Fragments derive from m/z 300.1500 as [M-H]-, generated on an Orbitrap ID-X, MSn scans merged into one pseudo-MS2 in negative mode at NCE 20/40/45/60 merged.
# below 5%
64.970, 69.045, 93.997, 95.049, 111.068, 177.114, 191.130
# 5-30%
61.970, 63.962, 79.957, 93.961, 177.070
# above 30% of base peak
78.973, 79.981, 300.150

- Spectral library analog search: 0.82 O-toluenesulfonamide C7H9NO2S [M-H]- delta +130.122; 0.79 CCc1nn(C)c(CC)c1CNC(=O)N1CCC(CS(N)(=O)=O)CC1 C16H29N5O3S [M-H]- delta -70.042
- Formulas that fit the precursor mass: C12H23N5O2S (+0.1 ppm), C9H21F2N5O4 (+3.7 ppm), C7H18F3N9O (-4.5 ppm); 10 CHNOPSFCl formulas within 5 ppm
- Elemental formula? C12H23N5O2S
- Which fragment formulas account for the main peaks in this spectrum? 177.114 C9H13N4-; 177.070 C6H13N2O2S-; 95.049 C4H5N3-; 93.997 CH4NO2S-; 79.981 H2NO2S-; 78.973 HNO2S-; 63.962 O2S-; 61.970 NOS-
- Candidate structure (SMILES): CCn1c(C)nnc1CN1CCCCC1CS(N)(=O)=O
